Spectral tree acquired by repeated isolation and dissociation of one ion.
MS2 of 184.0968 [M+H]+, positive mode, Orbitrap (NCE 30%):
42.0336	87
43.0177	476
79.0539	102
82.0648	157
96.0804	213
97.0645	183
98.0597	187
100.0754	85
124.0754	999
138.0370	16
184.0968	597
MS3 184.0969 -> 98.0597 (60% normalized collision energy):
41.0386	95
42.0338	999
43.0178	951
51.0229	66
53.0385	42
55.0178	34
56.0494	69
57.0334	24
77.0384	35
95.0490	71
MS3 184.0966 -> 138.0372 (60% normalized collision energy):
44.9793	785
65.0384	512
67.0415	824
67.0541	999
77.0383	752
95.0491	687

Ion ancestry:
C9H14NO3+ -(C4H6O2)-> C5H8NO+
Q: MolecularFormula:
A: C9H13NO3
Q: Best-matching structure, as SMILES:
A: Cc1noc(C)c1C(C)CC(=O)O
Q: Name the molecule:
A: 3-(dimethyl-1,2-oxazol-4-yl)butanoic acid
